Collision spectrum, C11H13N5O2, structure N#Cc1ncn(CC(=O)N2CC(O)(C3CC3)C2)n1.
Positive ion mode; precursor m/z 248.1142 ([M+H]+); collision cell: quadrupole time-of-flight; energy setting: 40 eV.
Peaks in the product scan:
67.055|0.974
69.035|0.467
77.041|0.592
80.051|0.538
81.057|0.444
83.051|0.437
96.082|0.628
126.091|1.000
